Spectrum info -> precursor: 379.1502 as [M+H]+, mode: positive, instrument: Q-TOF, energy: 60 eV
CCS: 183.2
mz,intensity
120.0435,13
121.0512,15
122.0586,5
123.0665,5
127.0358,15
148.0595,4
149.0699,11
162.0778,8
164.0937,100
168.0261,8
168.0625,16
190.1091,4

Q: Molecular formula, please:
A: C17H17F3N6O
Q: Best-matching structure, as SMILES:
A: CC(C(=O)Nc1ccccc1C(F)(F)F)n1cnc2c(N(C)C)ncnc21
